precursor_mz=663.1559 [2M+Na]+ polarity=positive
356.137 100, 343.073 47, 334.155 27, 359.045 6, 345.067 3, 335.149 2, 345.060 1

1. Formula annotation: C15H16N2O4S
2. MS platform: Bruker timsTOF Pro 2
3. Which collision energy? 20 eV
4. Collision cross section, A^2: 242.2
